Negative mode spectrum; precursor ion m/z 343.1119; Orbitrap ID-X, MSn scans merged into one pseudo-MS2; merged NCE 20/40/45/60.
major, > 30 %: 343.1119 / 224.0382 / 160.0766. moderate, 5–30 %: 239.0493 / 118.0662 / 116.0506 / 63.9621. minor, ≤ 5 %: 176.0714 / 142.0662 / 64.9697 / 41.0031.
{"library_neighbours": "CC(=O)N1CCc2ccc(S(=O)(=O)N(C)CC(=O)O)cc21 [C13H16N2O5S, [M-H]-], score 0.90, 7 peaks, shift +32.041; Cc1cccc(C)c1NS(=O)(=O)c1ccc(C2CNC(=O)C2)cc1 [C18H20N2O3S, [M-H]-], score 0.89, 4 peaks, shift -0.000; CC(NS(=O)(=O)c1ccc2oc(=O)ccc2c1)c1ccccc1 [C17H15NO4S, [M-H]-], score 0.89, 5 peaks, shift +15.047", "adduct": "[M-H]-", "neutral_mass": "344.1195", "formula": "C18H20N2O3S", "precursor_ion": "C18H19N2O3S-", "groups": "amide; sulfonamide; benzene ring", "smiles": "CC(=O)N1CCc2cc(S(=O)(=O)NC(C)c3ccccc3)ccc21", "name": "1-acetyl-N-(1-phenylethyl)-5-indolinesulfonamide"}
